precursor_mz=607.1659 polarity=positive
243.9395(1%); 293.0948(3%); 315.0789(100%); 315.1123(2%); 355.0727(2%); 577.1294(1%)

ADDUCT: [2M+Na]+
NEUTRAL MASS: 292.0882
FORMULA: C14H16N2O3S
PRECURSOR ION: C28H32N4NaO6S2+
INSTRUMENT: Bruker timsTOF Pro 2
COLLISION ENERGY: 20 eV
CCS: 226.5
